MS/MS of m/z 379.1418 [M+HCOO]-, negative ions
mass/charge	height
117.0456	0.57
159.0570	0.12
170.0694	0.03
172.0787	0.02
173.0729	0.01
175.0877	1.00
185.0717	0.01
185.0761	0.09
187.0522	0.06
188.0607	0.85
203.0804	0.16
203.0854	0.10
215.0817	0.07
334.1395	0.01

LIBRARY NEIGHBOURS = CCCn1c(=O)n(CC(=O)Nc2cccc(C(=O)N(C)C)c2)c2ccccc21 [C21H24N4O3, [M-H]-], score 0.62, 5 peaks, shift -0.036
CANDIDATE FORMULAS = C19H18N4O2 (+1.9 ppm), C11H19F5N4O2 (+2.3 ppm), C11H22F4N4OS (-4.3 ppm), C12H23N4O5P (+9.0 ppm), C11H25F2N2O5P (-9.9 ppm); 58 CHNOPSFCl formulas within 10 ppm
FORMULA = C19H18N4O2
FRAGMENTS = 215.0817 C12H11N2O2-, 188.0607 C10H8N2O2-, 187.0522 C10H7N2O2-, 175.0877 C10H11N2O-, 159.0570 C9H7N2O-, 117.0456 C7H5N2-
SMILES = Cc1ccc(C(N)=O)cc1NC1CCN(c2ccc(C#N)cc2)C1=O
INSTRUMENT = Bruker timsTOF Pro 2
COLLISION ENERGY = 40 eV
CCS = 194.2
